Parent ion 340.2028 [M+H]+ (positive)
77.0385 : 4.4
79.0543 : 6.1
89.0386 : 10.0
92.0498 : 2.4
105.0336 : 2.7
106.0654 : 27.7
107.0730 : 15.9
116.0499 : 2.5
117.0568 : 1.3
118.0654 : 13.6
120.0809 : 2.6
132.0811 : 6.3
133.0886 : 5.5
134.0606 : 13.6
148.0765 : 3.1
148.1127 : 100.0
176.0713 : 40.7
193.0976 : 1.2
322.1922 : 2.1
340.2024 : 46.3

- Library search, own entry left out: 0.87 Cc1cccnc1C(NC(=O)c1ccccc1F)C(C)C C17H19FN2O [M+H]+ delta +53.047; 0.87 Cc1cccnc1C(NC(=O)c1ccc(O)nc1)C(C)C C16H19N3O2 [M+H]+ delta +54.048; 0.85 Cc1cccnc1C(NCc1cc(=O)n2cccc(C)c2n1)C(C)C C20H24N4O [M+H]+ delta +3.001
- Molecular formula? C20H25N3O2
- Annotated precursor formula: C20H26N3O2+
- Which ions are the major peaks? 176.0713 C10H10NO2+, 148.1127 C10H14N+, 134.0606 C8H8NO+, 107.0730 C7H9N+, 106.0654 C7H8N+
- Motif-indicating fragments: 77.0385 = phenyl
- What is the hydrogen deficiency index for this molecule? 10
- Substructure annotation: amide; benzene ring; pyridine
- Assigned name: 4-(acetamidomethyl)-N-[2-methyl-1-(3-methylpyridin-2-yl)propyl]benzamide
- Proposed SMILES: CC(=O)NCc1ccc(C(=O)NC(c2ncccc2C)C(C)C)cc1
- MS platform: Bruker timsTOF Pro 2
- Collision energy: stepped 20/40/60 eV
- CCS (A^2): 191.3
